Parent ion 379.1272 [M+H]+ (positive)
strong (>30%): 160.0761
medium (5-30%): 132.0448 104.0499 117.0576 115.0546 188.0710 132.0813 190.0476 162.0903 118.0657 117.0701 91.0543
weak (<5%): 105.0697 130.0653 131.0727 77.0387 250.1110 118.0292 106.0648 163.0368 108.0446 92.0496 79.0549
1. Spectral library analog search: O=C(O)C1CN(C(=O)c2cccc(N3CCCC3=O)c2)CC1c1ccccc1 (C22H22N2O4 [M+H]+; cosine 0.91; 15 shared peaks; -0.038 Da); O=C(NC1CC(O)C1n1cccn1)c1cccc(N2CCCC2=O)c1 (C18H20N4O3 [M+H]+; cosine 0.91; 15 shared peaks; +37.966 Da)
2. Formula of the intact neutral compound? C19H17F3N2O3
3. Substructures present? amide, lactam, benzene ring, trifluoromethyl
4. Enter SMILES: c1cc(OCC(F)(F)F)ccc1NC(=O)c1cccc(N2CCCC2=O)c1
5. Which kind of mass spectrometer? Bruker timsTOF Pro 2
6. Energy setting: 60 eV
7. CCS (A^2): 193.8
